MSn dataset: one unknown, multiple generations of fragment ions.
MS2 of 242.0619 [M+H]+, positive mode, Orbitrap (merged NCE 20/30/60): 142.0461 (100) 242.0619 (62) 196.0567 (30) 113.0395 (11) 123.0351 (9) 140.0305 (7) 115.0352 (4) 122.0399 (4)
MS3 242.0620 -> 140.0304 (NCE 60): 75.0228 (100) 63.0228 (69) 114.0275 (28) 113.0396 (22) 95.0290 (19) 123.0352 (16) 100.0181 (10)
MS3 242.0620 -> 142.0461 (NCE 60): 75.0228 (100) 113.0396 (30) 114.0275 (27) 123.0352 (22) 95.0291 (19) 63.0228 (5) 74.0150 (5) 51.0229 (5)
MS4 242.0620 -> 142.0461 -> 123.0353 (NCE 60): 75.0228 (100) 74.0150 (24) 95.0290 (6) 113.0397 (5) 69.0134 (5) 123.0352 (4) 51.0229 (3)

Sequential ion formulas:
C11H10F2NO3+ -(C4H6O3)-> C7H4F2N+
C11H10F2NO3+ -(C4H4O3)-> C7H6F2N+
FORMULA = C11H9F2NO3
SMILES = O=C(O)C1CC(=O)N(c2ccc(F)cc2F)C1
